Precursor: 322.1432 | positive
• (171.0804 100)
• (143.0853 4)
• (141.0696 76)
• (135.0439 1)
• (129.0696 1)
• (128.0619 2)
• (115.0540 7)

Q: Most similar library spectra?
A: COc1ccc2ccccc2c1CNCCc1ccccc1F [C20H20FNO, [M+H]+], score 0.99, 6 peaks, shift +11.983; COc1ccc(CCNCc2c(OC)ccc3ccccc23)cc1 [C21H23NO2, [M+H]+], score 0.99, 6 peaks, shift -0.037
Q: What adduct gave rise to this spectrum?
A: [M+H]+
Q: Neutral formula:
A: C20H19NO3
Q: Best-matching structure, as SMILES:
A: COc1ccc2ccccc2c1CNCc1ccc2c(c1)OCO2
Q: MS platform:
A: Orbitrap ID-X
Q: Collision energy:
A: stepped or merged NCE 15/20/60
